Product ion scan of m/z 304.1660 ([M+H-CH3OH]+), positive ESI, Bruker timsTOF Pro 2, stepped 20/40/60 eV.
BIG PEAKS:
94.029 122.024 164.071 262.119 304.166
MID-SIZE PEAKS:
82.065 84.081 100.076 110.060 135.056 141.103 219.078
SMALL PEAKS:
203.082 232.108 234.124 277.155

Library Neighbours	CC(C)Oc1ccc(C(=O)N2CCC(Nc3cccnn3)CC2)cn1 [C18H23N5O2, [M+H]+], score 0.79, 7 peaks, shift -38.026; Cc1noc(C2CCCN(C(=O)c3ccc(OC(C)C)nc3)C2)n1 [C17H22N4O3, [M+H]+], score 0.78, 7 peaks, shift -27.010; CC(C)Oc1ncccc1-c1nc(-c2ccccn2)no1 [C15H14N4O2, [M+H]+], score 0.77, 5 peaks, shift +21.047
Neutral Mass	335.1845
Candidate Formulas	C17H25N3O4 (+1.3 ppm), C10H22FN9O3 (+5.9 ppm), C17H28ClF2NO (+6.5 ppm), C13H21N9O2 (+9.3 ppm), C12H23F2N7O2 (-9.5 ppm); 27 CHNOPSFCl formulas within 10 ppm
Formula	C17H25N3O4
Precursor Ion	C16H22N3O3+
Smiles	CNC(=O)C1(COC)CCCN1C(=O)c1cccnc1OC(C)C
